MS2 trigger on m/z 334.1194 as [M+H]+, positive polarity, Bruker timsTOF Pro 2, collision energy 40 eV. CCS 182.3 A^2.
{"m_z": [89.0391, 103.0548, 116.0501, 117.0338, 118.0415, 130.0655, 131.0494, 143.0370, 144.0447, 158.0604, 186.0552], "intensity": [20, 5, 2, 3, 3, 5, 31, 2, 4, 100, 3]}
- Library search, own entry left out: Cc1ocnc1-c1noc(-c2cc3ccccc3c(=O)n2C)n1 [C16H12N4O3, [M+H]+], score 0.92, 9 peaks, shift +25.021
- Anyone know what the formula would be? C19H15N3O3
- MS2 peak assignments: 158.0604 C10H8NO+, 144.0447 C9H6NO+, 130.0655 C9H8N+, 89.0391 C7H5+
- Predicted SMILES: COc1ccccc1-c1noc(-c2cc3ccccc3c(=O)n2C)n1
- Compound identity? 3-[3-(2-methoxyphenyl)-1,2,4-oxadiazol-5-yl]-2-methyl-1,2-dihydroisoquinolin-1-one
